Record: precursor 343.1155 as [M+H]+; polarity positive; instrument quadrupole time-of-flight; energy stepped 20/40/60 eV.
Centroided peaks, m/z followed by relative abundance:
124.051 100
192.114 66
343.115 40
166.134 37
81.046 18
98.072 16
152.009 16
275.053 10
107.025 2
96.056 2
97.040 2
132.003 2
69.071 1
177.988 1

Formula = C13H16F2N6OS
Smiles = Cc1c(NC(=O)Nc2nnc(C(F)F)s2)cnn1C1CCCC1
Name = 3-(1-cyclopentyl-5-methyl-1H-pyrazol-4-yl)-1-[5-(difluoromethyl)-1,3,4-thiadiazol-2-yl]urea
